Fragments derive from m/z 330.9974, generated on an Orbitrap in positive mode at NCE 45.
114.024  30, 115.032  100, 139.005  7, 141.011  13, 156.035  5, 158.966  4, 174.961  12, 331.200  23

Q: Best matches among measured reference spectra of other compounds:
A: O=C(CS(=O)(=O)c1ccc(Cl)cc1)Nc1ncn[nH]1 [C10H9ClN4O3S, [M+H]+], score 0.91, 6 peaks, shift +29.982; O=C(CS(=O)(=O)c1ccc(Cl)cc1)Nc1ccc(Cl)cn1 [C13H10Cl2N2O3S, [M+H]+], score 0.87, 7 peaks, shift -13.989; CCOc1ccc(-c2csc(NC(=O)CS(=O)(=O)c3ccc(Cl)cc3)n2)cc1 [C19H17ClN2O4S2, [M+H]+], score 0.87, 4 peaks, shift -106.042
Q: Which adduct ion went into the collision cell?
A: [M+H]+
Q: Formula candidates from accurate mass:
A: C12H11ClN2O3S2 (+0.5 ppm), C12H8ClF5OS (-1.0 ppm), C10H4F6N2O2S (+1.1 ppm), C8H12FN2O5PS2 (-2.4 ppm); 59 CHNOPSFCl formulas within 5 ppm
Q: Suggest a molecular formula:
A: C12H11ClN2O3S2
Q: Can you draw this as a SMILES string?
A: Cc1csc(NC(=O)CS(=O)(=O)c2ccc(Cl)cc2)n1
Q: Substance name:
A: 2-[(4-chlorophenyl)sulfonyl]-N-(4-methyl-1,3-thiazol-2-yl)acetamide
